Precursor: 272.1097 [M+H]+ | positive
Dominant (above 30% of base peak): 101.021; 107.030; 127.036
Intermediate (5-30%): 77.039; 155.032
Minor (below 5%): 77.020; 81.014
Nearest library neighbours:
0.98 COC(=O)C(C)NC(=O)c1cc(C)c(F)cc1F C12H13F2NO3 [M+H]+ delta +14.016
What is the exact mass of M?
271.1020
Formula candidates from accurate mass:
C13H15F2NO3 (+1.6 ppm), C8H13N7O4 (-1.8 ppm), C6H18FN7S2 (-9.2 ppm); 23 CHNOPSFCl formulas within 10 ppm
Neutral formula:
C13H15F2NO3
Resolved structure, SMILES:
CCCN(CC(=O)O)C(=O)c1cc(F)c(C)cc1F
Instrument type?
Bruker timsTOF Pro 2
Collision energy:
60 eV
Collision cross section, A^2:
156.0
